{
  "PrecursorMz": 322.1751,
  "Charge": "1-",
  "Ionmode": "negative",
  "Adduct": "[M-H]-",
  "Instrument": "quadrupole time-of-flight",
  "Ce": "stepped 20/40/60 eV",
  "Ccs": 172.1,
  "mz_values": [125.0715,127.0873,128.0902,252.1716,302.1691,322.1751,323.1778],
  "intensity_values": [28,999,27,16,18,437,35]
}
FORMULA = C14H24F3N3O2
SMILES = CC(C)(C)CC(NC(=O)N1CCC(C(N)=O)CC1)C(F)(F)F
NAME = N1-(1,1,1-trifluoro-4,4-dimethylpentan-2-yl)piperidine-1,4-dicarboxamide
